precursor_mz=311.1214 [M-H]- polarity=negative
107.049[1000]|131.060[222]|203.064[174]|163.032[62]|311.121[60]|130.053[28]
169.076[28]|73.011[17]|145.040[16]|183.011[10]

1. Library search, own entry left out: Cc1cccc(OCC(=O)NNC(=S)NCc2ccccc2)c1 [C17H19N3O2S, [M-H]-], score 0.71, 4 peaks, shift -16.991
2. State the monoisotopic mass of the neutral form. 312.1296
3. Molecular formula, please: C18H20N2OS
4. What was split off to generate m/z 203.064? C7H8O
5. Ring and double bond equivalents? 10
6. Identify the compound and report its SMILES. Cc1cccc(OCCCSCc2nc3ccccc3[nH]2)c1
7. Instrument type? Orbitrap ID-X
8. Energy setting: stepped or merged NCE 20/30/60
